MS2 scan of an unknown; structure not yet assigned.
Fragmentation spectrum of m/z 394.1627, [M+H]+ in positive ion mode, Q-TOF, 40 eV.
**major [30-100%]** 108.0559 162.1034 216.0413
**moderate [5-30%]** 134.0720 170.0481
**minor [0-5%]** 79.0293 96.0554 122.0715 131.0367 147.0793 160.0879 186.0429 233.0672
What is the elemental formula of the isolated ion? C19H20N7O3+. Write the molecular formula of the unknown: C19H19N7O3. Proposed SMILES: O=C(NC1CCN(c2ncccn2)CC1)c1cnn(-c2ccc([N+](=O)[O-])cc2)c1.
